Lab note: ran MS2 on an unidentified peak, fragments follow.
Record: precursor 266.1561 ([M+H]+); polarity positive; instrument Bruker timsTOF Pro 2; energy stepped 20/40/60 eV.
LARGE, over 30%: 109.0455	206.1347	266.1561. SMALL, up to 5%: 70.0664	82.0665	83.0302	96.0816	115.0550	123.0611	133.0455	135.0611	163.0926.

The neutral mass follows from [M+H]+ as 266.1561 - 1.0073 = 265.1488 Da.
Q: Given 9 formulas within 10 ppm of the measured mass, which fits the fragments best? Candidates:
C15H20FNO2 +3.8 ppm, 93%
C12H24FNO2S -8.9 ppm, 54%
C8H17F2N7O +9.7 ppm, 63%
C10H18F3N5 -9.8 ppm, 56%
C15H20FNO2 (+3.8 ppm, RDBE 6) gives the best fit to the product ions.
Key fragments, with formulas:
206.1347 C13H17FN+, loss of acetic acid (C2H4O2)
135.0611 C9H8F+, loss of C6H13NO2
109.0455 C7H6F+, loss of C8H15NO2; fluorobenzyl
96.0816 C6H10N+, loss of C9H11FO2
70.0664 C4H8N+, loss of C11H13FO2
Likely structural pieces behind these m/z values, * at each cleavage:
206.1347 *CN1CCC(Cc2ccc(F)cc2)CC1
109.0455 *Cc1ccc(F)cc1
Formula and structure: C15H20FNO2; O=C(O)CCN1CCC(Cc2ccc(F)cc2)CC1
